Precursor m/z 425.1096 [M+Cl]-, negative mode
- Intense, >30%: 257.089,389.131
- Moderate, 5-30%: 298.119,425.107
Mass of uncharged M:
390.1400
Elemental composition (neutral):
C15H18N8O5
Structural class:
Purine nucleosides
Assigned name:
Regadenoson
Connectivity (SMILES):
CNC(=O)c1cnn(-c2nc(N)c3ncn(C4OC(CO)C(O)C4O)c3n2)c1
Instrument:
Orbitrap ID-X
Energy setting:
20% (normalized)
